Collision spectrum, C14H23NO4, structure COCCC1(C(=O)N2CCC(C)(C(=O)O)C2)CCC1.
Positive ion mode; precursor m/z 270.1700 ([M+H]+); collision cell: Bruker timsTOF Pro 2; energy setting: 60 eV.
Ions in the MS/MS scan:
66.0464 (6), 67.0543 (7), 68.0502 (5), 77.0388 (37), 79.0544 (100), 81.0333 (9), 81.0700 (62), 82.0654 (14), 83.0494 (11), 83.0729 (12), 84.0804 (25), 110.0594 (11), 122.0964 (24), 128.0711 (7), 136.1124 (20), 146.0953 (5), 150.0917 (12), 156.1012 (5), 164.1076 (91), 210.1129 (34)
CCS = 158.7
